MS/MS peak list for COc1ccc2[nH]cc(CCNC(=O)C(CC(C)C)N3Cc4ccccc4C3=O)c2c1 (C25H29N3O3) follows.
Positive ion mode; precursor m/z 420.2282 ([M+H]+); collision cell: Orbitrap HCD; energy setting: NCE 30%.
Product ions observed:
mz,intensity
202.1227,999
146.0598,54
230.1179,49
174.0917,25
